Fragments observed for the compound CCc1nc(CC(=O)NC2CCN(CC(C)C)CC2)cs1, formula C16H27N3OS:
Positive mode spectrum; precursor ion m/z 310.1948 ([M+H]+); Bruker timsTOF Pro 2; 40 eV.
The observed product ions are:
84.0812	30	C5H10N+
98.0976	9	C6H12N+
125.1205	4	C8H15N+
126.0381	20	C6H8NS+
138.1288	4	C9H16N+
140.1444	100	C9H18N+
153.0486	7	C7H9N2S+
154.0335	22	C7H8NOS+
